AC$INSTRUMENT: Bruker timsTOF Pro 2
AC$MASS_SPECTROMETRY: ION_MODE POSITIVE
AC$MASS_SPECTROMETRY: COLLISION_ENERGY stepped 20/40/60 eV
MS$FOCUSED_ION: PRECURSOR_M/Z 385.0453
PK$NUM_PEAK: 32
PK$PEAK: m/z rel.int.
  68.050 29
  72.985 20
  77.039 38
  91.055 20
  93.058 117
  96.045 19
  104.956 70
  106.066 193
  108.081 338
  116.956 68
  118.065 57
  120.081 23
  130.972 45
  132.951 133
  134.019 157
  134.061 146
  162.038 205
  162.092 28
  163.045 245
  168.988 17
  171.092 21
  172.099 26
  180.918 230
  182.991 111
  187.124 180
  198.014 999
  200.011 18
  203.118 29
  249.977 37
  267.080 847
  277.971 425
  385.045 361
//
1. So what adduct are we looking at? [M+H]+
2. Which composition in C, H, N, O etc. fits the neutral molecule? C16H17ClN2O3S2
3. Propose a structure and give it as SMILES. CN(C(=O)C1CCN(S(=O)(=O)c2sccc2Cl)C1)c1ccccc1
4. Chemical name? 1-[(3-chlorothiophen-2-yl)sulfonyl]-N-methyl-N-phenylpyrrolidine-3-carboxamide
